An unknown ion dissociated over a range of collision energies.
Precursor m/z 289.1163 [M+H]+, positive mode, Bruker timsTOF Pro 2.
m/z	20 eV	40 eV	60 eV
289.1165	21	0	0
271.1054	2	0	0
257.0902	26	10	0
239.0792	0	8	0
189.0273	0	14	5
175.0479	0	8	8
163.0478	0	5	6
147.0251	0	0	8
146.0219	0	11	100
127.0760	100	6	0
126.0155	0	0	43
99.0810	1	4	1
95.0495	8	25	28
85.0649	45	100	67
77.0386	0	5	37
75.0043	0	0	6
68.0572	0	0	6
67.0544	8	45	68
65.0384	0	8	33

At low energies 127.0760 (C7H11O2+) dominates the spectrum; 146.0219 (C6H3F3N+) does so at high energies.
fragments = 257.0902 C12H12F3N2O+, 189.0273 C7H4F3N2O+, 146.0219 C6H3F3N+, 127.0760 C7H11O2+, 126.0155 C6H2F2N+, 95.0495 C6H7O+, 85.0649 C5H9O+, 77.0386 C6H5+
formula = C13H15F3N2O2
smiles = COCCC1(C(=O)Nc2cc(C(F)(F)F)ccn2)CC1
